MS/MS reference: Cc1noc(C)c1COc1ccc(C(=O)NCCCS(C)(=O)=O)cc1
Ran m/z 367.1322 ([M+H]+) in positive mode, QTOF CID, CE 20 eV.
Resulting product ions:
peak_mz|relative abundance|Ion
121.029|100|C7H5O2+
230.082|29|C13H12NO3+
367.134|12|C17H23N2O5S+
110.061|5|C6H8NO+
258.081|4|C11H16NO4S+
CCS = 191.4
